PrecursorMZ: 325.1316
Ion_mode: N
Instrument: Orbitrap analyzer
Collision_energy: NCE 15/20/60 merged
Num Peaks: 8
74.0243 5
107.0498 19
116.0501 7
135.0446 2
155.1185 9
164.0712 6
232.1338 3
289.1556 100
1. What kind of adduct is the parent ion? [M+Cl]-
2. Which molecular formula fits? C16H22N2O3
3. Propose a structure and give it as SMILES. Cc1ccc(O)c(C(=O)NCC(=O)NC2CCCCC2)c1
